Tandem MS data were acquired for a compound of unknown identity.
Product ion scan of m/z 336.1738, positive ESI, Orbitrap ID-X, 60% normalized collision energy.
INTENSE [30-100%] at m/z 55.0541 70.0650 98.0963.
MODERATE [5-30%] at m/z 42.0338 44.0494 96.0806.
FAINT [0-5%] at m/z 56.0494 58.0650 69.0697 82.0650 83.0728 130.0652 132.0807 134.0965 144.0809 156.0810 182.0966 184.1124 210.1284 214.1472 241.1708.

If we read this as [M+H]+, the neutral should be 336.1738 - 1.0073 = 335.1665 Da.
formula_candidates=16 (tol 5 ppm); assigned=C17H25N3O2S; error=-0.7 ppm; rdbe=7
Can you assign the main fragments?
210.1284 C15H16N+, loss of C2H10N2O2S
132.0807 C9H10N+, loss of C8H16N2O2S
98.0963 C6H12N+, loss of C11H14N2O2S
96.0806 C6H10N+, loss of C11H16N2O2S
70.0650 C4H8N+, loss of C13H18N2O2S
69.0697 C5H9+, loss of C12H17N3O2S
55.0541 C4H7+, loss of C13H19N3O2S
44.0494 C2H6N+, loss of C15H20N2O2S
42.0338 C2H4N+, loss of C15H22N2O2S
Bond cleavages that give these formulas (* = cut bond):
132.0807 *Cc1ccc2[nH]cc(*)c2c1
98.0963 *C1CCN(C)CC1
96.0806 *C1CCN(C)CC1
Q: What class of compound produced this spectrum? Indoles
Our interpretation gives naratriptan (C17H25N3O2S): C1CC(c2c[nH]c3ccc(CCS(=O)(=O)NC)cc23)CCN1C
